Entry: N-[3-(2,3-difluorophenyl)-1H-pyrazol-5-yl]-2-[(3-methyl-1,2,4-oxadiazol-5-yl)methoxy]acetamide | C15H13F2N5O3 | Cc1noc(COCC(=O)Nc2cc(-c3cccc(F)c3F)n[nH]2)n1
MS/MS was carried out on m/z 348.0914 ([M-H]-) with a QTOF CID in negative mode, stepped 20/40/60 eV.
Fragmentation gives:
113.0203 2 C6H3F2-
119.0299 3
194.0540 100 C9H6F2N3-
204.0379 2 C10H4F2N3-
206.0526 5 C10H6F2N3-
220.0320 5
236.0639 34 C11H8F2N3O-
250.0428 12
252.0581 7
348.0914 21 C15H12F2N5O3-
Ion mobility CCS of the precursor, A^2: 196.4
